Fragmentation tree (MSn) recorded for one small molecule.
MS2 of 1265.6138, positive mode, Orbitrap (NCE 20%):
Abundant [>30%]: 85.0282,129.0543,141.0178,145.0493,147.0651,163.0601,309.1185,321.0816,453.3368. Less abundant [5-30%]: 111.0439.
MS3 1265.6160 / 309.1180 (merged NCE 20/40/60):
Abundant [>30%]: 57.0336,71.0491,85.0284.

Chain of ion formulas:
C60H97O28+, minus C48H76O19 gives C12H21O9+
Adduct: [M+H]+
Formula: C60H96O28
Smiles: OC1C(OC2CCC3(C)C(CCC4(C)C3CC=C3C5CC(C)(C)C(OC(C)=O)C(OC(=O)C(C)C)C5(CO)C(O)C(O)C34C)C2(C)C)OC(C)C(OC2OC(C(=O)O)C(O)C(OC3OC(CO)C(O)C(O)C3OC3OC(CO)C(O)C(O)C3O)C2O)C1O
